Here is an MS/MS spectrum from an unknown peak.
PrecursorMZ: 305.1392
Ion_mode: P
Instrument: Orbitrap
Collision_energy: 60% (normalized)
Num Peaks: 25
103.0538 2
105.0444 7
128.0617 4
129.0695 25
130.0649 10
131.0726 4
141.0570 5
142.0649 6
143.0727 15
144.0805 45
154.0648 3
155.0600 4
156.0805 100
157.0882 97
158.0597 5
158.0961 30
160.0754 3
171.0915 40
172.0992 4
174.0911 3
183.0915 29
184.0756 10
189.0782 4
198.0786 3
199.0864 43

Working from [M+H]+: M = 305.1392 - 1.0073 = 304.1319 Da.
Formula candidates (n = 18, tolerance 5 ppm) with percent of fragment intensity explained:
C8H14F2N10O -0.3 ppm, 97%
C18H16N4O -1.6 ppm, 99%
C11H13FN10 +3.5 ppm, 86%
Tie-break: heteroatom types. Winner C18H16N4O (-1.6 ppm, RDBE 13); runner-up C8H14F2N10O needs more element kinds.
With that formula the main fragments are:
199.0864 C12H11N2O+, loss of C6H6N2
184.0756 C12H10NO+, loss of C6H7N3
183.0915 C12H11N2+, loss of C6H6N2O
171.0915 C11H11N2+, loss of C7H6N2O
158.0961 C11H12N+, loss of C7H5N3O
157.0882 C11H11N+, loss of C7H6N3O
156.0805 C11H10N+, loss of C7H7N3O
144.0805 C10H10N+, loss of C8H7N3O
143.0727 C10H9N+, loss of C8H8N3O
Suggested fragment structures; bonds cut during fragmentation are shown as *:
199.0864 *NC(=O)c1cc2cc(C)ccc2nc1C
184.0756 *C(=O)c1cc2cc(C)ccc2nc1C
158.0961 *c1cc2cc(C)ccc2nc1C
157.0882 *c1cc2cc(C)ccc2nc1C
The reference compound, Cc1ccc2nc(C)c(C(=O)NN=Cc3cccnc3)cc2c1, has the formula C18H16N4O.
